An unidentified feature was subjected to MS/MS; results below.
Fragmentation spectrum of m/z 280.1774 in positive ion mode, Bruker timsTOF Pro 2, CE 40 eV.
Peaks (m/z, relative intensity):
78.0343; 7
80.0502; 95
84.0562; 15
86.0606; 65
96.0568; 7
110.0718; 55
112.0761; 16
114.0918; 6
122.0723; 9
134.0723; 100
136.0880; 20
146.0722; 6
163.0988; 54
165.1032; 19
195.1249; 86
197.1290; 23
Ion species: [M+H]+. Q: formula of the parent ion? C13H22N5O2+. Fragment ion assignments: 195.1249 C9H15N4O+; 134.0723 C7H8N3+; 110.0718 C5H8N3+; 86.0606 C4H8NO+; 80.0502 C5H6N+. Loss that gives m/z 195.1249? C4H7NO. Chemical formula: C13H21N5O2. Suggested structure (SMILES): COC1CC(c2nc(C)n[nH]2)N(CC(=O)NC2CC2)C1.
